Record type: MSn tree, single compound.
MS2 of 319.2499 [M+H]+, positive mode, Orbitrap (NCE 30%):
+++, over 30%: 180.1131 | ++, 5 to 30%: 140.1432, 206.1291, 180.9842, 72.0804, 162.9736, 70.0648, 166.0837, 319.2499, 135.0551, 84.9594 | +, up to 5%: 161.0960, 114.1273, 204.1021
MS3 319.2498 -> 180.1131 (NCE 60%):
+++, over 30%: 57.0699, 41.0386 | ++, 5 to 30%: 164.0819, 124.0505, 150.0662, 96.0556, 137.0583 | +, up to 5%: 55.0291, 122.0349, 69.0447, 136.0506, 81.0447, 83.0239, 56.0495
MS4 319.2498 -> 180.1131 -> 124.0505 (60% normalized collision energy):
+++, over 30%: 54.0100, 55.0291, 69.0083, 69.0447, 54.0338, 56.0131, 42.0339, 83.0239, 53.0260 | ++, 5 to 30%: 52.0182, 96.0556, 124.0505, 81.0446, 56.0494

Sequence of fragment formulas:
C18H31N4O+ -(C9H17N)-> C9H14N3O+ -(C4H8)-> C5H6N3O+
Q: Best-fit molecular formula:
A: C18H30N4O
Q: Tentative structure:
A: CC1CCN(C(=O)Nc2cc(C(C)(C)C)nn2C)CC12CCC2
